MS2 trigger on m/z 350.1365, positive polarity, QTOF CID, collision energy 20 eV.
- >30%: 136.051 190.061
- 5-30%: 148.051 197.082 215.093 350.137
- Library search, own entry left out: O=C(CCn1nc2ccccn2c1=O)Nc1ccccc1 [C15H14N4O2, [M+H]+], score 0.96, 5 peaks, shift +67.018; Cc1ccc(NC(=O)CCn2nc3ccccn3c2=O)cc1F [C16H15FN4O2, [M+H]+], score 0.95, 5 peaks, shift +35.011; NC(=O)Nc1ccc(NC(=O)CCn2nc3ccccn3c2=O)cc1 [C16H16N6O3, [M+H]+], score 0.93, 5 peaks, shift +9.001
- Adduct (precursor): [M+H]+
- Give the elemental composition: C17H15N7O2
- Translate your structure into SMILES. O=C(CCn1nc2ccccn2c1=O)Nc1ccc(-n2nccn2)cc1
- Chemical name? 3-{3-oxo-2H,3H-[1,2,4]triazolo[4,3-a]pyridin-2-yl}-N-[4-(2H-1,2,3-triazol-2-yl)phenyl]propanamide
